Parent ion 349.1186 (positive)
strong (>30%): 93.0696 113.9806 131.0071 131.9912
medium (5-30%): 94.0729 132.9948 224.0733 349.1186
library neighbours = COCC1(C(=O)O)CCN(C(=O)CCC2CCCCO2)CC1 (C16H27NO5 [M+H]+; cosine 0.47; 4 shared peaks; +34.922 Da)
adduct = [M+Na]+
formula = C15H22N2O4S
groups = amide, methoxy, sulfonamide, benzene ring, piperidine
smiles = COc1cccc(S(=O)(=O)NCC(=O)N2CCCCC2C)c1
name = 3-methoxy-N-[2-(2-methyl-1-piperidinyl)-2-oxoethyl]benzenesulfonamide
instrument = Orbitrap ID-X
collision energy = 45% (normalized)
